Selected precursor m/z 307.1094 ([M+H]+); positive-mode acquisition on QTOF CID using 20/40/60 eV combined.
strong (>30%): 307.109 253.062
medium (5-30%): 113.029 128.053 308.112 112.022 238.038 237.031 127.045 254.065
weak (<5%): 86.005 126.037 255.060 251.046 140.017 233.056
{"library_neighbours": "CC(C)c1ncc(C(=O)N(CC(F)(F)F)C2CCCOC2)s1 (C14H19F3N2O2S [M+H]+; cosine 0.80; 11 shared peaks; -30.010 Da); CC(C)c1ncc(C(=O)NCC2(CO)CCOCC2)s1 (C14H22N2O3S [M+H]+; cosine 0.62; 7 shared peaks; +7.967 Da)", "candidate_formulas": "C9H19N6O2PS (-2.1 ppm), C12H20Cl2N4O (+2.3 ppm), C13H17F3N2OS (+2.5 ppm), C11H22F3O2PS (-2.9 ppm), C12H22ClF3OS (-3.5 ppm); 54 CHNOPSFCl formulas within 10 ppm", "formula": "C13H17F3N2OS", "fragments": "253.062 C9H12F3N2OS+, 238.038 C8H9F3N2OS+, 237.031 C8H8F3N2OS+, 128.053 C6H10NS+, 127.045 C6H9NS+, 113.029 C5H7NS+, 112.022 C5H6NS+, 86.005 C3H4NS+", "rdbe": "5", "smiles": "C(N(CC1CC1)C(=O)c1cnc(C(C)C)s1)C(F)(F)F"}
